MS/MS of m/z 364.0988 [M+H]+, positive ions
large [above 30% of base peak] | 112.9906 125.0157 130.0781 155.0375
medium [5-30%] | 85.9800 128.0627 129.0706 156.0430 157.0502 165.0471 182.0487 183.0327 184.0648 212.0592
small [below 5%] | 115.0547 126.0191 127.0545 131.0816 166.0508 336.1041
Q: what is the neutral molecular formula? C18H19Cl2N3O. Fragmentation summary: 155.0375 C7H8ClN2+; 130.0781 C10H10+; 129.0706 C10H9+; 125.0157 C7H6Cl+; 112.9906 C4H2ClN2+. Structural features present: amide; benzene ring; pyrimidine; aryl chloride. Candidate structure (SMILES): CC(C)c1ncc(Cl)c(C(=O)N2CC(Cc3ccccc3Cl)C2)n1. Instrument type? Bruker timsTOF Pro 2. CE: 40 eV. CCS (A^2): 179.8.
